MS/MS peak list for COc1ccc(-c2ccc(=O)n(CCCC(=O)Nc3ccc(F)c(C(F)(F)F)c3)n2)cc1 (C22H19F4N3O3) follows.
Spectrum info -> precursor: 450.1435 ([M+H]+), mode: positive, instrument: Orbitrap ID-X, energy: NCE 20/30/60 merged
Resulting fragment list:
271.1078 100 [C15H15N2O3+]; 215.0812 32 [C12H11N2O2+]; 243.1127 31 [C14H15N2O2+]; 203.0812 16 [C11H11N2O2+]; 200.0575 5 [C11H8N2O2+]; 450.1425 4 [C22H20F4N3O3+]; 248.0692 4 [C11H10F4NO+]; 187.0867 4 [C11H11N2O+]; 178.0270 3 [C7H4F4N+]; 187.0732 2; 206.0221 2 [C8H4F4NO+]
